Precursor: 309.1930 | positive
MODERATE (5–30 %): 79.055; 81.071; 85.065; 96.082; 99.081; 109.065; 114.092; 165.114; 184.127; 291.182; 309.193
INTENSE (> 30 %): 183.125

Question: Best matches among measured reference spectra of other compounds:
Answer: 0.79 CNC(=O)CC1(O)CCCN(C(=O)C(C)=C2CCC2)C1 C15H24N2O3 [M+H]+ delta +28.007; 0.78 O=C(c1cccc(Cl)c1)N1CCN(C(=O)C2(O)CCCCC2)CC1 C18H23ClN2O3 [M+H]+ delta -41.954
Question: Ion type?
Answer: [M+H]+
Question: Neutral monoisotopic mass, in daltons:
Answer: 308.1848
Question: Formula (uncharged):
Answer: C15H24N4O3
Question: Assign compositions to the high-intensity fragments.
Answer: 291.182 C15H23N4O2+; 183.125 C8H15N4O+; 114.092 C6H12NO+; 109.065 C7H9O+; 96.082 C6H10N+
Question: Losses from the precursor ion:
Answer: H2O (water) to 291.182
Question: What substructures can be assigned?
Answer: amide; alcohol; piperidine
Question: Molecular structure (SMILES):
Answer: C1(O)(C(=O)N2CCCC(O)(Cn3ccnn3)C2)CCCCC1
Question: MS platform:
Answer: Bruker timsTOF Pro 2
Question: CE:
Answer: stepped 20/40/60 eV
Question: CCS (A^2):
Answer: 169.3
